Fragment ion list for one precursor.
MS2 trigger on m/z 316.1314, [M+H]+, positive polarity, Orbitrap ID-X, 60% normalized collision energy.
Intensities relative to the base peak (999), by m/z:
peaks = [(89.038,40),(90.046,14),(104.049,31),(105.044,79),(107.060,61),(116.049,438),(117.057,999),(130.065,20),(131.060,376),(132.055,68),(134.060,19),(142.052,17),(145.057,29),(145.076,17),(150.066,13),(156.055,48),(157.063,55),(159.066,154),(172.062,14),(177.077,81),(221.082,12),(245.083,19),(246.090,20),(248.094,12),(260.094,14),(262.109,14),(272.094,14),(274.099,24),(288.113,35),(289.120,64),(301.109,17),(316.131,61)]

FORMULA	C17H13N7
NAME	2-(1H-indol-3-yl)-7-(1-methyl-1H-pyrazol-5-yl)[1,2,4]triazolo[1,5-a]pyrimidine
SMILES	Cn1nccc1-c1ccnc2nc(-c3c[nH]c4ccccc34)nn12
